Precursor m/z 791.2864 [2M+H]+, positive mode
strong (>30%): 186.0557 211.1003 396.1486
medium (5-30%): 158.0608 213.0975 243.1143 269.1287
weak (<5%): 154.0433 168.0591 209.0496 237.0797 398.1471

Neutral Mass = 395.1401
Formula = C22H22ClN3O2
Precursor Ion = C44H45Cl2N6O4+
Rdbe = 13
Smiles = O=C(Cc1cc2ccccc2c(=O)[nH]1)N1CCCN(c2ccccc2Cl)CC1
Name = 3-{2-[4-(2-chlorophenyl)-1,4-diazepan-1-yl]-2-oxoethyl}-1,2-dihydroisoquinolin-1-one
Instrument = Bruker timsTOF Pro 2
Collision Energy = 60 eV
Ccs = 264.1
